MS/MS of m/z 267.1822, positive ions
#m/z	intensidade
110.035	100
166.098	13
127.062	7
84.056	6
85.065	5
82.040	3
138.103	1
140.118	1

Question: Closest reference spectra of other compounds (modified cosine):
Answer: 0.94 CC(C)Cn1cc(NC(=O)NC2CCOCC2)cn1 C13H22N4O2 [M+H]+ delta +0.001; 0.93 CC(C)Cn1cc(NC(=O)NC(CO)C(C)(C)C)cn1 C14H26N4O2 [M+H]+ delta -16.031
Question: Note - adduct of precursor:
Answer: [M+H]+
Question: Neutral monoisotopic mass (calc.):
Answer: 266.1743
Question: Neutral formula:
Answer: C13H22N4O2
Question: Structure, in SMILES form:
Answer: CC(C)Cn1cc(NC(=O)NC2(C)CCOC2)cn1
Question: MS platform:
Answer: Bruker timsTOF Pro 2
Question: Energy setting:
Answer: 40 eV
Question: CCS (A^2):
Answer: 167.9
